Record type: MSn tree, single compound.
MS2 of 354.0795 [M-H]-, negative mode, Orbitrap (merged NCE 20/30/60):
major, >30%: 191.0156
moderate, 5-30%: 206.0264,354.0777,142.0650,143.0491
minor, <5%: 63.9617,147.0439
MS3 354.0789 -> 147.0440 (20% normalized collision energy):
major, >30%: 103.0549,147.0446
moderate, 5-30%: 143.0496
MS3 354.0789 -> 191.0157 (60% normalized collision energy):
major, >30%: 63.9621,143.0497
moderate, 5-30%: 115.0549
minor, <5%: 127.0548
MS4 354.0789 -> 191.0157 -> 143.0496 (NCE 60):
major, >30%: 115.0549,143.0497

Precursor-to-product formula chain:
C19H16NO4S- -(C10H9NO2S)-> C9H7O2-
Question: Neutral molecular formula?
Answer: C19H17NO4S
Question: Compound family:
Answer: Organic acids and derivatives > Carboxylic acids and derivatives > Amino acids, peptides, and analogues
Question: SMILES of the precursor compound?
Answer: O=C(O)C(Cc1ccccc1)NS(=O)(=O)c1ccc2ccccc2c1
